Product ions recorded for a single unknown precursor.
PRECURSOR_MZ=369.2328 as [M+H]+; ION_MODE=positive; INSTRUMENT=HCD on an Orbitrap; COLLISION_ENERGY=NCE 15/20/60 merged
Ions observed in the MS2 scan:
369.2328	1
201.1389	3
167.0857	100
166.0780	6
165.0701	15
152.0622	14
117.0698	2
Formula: C26H28N2
Translate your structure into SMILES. C(=Cc1ccccc1)CN1CCN(C(c2ccccc2)c2ccccc2)CC1
Compound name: cinnarizine
